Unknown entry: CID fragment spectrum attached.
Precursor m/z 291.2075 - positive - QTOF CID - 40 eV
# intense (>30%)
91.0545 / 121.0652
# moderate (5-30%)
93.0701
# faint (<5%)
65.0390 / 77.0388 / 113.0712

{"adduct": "[M+H]+", "neutral_mass": "290.1994", "precursor_ion": "C17H27N2O2+", "fragments": "121.0652 C8H9O+, 93.0701 C7H9+, 91.0545 C7H7+", "diagnostic_ions": "91.0545 = benzyl/tropylium", "formula": "C17H26N2O2", "rdbe": "6", "groups": "lactam; methoxy; tertiary amine; benzene ring", "smiles": "COc1ccccc1CN(C)C1CCN(C(C)(C)C)C1=O"}
